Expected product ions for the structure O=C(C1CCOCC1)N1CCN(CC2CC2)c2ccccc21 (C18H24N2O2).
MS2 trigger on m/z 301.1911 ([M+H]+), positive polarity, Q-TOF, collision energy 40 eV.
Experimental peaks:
147.092 100 C9H11N2+
188.131 90 C12H16N2+
134.085 82 C8H10N2+
133.077 46 C8H9N2+
85.065 46 C5H9O+
67.054 22 C5H7+
161.108 13 C10H13N2+
132.068 8 C8H8N2+
173.108 7 C11H13N2+
187.123 7 C12H15N2+
160.100 6 C10H12N2+
159.092 6 C10H11N2+
CCS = 171.3
